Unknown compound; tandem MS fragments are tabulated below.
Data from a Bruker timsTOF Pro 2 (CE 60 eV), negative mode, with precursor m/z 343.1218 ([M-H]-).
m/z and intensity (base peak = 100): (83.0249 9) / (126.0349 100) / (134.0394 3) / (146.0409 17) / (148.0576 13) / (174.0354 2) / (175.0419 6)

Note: [M-H]- assumed; M = 343.1218 + 1.0073 = 344.1291 Da.
Taking C17H17FN4O3 from the 71 candidates at 10 ppm (+1.8 ppm error, RDBE 11).
Candidate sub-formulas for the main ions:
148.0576 C9H7FN-, loss of C8H9N3O3
146.0409 C9H5FN-, loss of C8H11N3O3
126.0349 C9H4N-, loss of C8H12FN3O3
83.0249 C3H3N2O-, loss of C14H13FN2O2
Cleaved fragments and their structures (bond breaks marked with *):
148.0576 *Cc1c[nH]c2ccc(F)cc12
146.0409 *Cc1c[nH]c2ccc(F)cc12
126.0349 *Cc1c[nH]c2ccc(*)cc12
83.0249 *c1nnc(C)o1
Which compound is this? 2-(5-fluoro-1H-indol-3-yl)-1-[2-(5-methyl-1,3,4-oxadiazol-2-yl)morpholin-4-yl]ethan-1-one, C17H17FN4O3, SMILES Cc1nnc(C2CN(C(=O)Cc3c[nH]c4ccc(F)cc34)CCO2)o1.
